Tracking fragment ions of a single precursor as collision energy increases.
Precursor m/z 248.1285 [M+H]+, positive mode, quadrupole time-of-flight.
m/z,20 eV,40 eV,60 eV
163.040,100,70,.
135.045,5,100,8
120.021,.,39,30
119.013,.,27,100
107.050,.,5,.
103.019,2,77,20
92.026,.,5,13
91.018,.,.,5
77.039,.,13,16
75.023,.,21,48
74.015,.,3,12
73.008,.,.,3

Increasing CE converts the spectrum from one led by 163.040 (C9H7O3+) to one led by 119.013 (C7H3O2+).
fragments: 163.040 C9H7O3+; 135.045 C8H7O2+; 120.021 C7H4O2+; 119.013 C7H3O2+; 103.019 C7H3O+; 92.026 C6H4O+; 77.039 C6H5+; 75.023 C6H3+
formula: C14H17NO3
smiles: CCN(C(=O)c1ccc(C(=O)OC)cc1)C1CC1
